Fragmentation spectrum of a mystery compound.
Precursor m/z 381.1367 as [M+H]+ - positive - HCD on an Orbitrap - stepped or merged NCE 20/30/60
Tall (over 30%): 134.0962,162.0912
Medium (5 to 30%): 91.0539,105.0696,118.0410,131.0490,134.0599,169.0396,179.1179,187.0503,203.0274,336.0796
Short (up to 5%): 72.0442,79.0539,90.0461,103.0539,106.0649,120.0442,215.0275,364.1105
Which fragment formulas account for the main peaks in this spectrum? 203.0274 C10H7N2OS+; 162.0912 C10H12NO+; 134.0962 C9H12N+; 134.0599 C8H8NO+; 91.0539 C7H7+
What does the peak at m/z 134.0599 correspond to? C8H8NO+
Which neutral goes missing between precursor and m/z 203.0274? C10H14N2O
Characteristic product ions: 91.0539 = benzyl/tropylium
Give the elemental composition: C20H20N4O2S
What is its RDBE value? 13
Structural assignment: CN(C)C(=O)c1ccc(CNC(=O)c2ncsc2Nc2ccccc2)cc1
